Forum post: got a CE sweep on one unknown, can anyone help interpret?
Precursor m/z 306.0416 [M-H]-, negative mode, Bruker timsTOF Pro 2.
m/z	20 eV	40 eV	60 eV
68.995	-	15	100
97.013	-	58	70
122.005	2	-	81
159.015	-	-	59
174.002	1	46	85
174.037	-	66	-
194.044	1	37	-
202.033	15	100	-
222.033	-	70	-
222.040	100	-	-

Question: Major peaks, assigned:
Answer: 202.033 C11H8NOS-, 174.037 C7H6F2NO2-, 174.002 C9H4NOS-, 68.995 CF3-
Question: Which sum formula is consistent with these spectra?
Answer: C12H12F3NO3S
Question: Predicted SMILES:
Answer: O=C(O)C1(C(F)(F)F)CCN(C(=O)c2cscc2C)C1
